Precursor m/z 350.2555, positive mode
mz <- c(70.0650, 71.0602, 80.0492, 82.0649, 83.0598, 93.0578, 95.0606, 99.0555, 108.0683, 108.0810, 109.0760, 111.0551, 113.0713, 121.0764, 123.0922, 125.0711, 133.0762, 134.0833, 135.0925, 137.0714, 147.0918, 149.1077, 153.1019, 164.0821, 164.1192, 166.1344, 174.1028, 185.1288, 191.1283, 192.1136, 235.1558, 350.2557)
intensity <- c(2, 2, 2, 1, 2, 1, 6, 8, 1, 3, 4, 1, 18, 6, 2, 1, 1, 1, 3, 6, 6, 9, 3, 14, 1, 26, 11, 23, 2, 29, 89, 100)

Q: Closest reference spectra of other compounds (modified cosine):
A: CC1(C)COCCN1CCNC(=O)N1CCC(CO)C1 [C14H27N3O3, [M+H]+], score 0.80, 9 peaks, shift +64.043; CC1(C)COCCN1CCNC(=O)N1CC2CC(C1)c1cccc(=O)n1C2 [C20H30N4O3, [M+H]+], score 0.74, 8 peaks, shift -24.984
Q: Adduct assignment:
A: [M+H]+
Q: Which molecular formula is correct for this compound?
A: C18H31N5O2
Q: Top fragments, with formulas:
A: 235.1558 C12H19N4O+; 192.1136 C10H14N3O+; 166.1344 C9H16N3+
Q: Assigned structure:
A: Cn1cncc1C1CCN(C(=O)NCCN2CCOCC2(C)C)CC1
Q: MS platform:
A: Bruker timsTOF Pro 2
Q: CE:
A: 20/40/60 eV combined
Q: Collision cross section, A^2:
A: 183.1
